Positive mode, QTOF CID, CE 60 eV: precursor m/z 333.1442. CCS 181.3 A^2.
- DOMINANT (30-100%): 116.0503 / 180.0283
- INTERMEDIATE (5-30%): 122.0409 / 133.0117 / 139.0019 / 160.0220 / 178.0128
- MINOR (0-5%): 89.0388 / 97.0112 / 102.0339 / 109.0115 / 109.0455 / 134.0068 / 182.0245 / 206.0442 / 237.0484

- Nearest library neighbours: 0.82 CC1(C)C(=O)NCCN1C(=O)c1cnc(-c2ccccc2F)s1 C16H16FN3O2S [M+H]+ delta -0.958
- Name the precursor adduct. [M+H]+
- If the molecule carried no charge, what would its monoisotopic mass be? 332.1359
- What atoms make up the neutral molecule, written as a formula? C18H21FN2OS
- Annotate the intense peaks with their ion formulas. 180.0283 C9H7FNS+; 178.0128 C9H5FNS+; 160.0220 C9H6NS+
- Suggested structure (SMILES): CN(C(=O)c1cnc(-c2ccccc2F)s1)C1CCCCCC1
